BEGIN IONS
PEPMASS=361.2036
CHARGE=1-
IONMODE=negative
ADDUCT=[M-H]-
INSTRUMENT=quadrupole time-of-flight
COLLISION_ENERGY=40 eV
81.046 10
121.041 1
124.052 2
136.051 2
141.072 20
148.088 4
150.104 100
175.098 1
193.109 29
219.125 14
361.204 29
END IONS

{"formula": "C22H26N4O", "smiles": "C1NCCCC1c1n[nH]cc1C(=O)NC(C)Cc1ccc2ccccc2c1"}
